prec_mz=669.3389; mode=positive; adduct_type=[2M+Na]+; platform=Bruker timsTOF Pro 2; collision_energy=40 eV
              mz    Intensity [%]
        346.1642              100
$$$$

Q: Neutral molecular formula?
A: C18H21N5O
